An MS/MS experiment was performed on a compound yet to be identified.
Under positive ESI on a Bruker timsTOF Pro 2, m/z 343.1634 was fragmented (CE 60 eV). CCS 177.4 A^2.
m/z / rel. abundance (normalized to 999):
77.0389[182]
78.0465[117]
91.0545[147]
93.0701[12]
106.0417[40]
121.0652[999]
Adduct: [M+H]+
Neutral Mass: 342.1555
Fragments: 121.0652 C8H9O+; 106.0417 C7H6O+; 91.0545 C7H7+; 78.0465 C6H6+; 77.0389 C6H5+
Diagnostic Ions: 121.0652 = methoxybenzyl, 91.0545 = benzyl/tropylium, 77.0389 = phenyl
Formula: C17H21F3N2O2
Rdbe: 7
Groups: amide; methoxy; secondary amine; benzene ring; pyrrolidine; trifluoromethyl
Smiles: C1CC1N(Cc1ccc(OC)cc1)C(=O)C1CNCC1C(F)(F)F
